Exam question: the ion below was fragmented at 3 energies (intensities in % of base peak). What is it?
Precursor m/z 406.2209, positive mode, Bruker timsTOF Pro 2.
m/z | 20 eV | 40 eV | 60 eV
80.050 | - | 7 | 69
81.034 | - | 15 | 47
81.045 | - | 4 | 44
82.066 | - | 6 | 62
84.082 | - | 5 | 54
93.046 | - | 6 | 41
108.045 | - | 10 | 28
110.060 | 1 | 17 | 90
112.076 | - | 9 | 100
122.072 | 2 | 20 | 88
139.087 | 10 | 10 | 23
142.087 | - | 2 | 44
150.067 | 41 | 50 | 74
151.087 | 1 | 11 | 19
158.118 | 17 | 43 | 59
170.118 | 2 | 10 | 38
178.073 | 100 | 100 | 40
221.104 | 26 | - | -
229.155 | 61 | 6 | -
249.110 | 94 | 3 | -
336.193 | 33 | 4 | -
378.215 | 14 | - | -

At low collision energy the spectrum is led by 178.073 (C7H8N5O+); at high energy, 112.076 (C6H10NO+) takes over.
{"adduct": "[M+H]+", "formula": "C18H27N7O4", "smiles": "n1nnn2c1N(C)C(C)=C(C(=O)N(C)CC(=O)N1CCC(C(=O)OCC)CC1)C2"}
